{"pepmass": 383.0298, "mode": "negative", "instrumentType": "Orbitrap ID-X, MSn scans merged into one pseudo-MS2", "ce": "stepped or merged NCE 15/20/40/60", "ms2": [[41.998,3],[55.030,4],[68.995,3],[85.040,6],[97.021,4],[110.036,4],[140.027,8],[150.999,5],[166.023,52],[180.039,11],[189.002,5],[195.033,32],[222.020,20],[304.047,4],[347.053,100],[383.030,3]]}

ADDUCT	[M+Cl]-
CANDIDATE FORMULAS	C13H12ClF3N4O2 (+0.9 ppm), C12H12F3N4O3P (+1.4 ppm), C15H12N2O8 (+3.0 ppm), C8H13Cl2F3N8 (+3.4 ppm), C9H10F6N6S (+3.5 ppm); 65 CHNOPSFCl formulas within 5 ppm
FORMULA	C13H12ClF3N4O2
PRECURSOR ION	C13H12Cl2F3N4O2-
FRAGMENTS	347.053 C13H11ClF3N4O2-, 180.039 C5H5F3N3O-, 140.027 C5H3FN3O-, 110.036 C4H4N3O-
SMILES	Cc1ccc(NC(=O)Cn2nc(C(F)(F)F)n(C)c2=O)cc1Cl
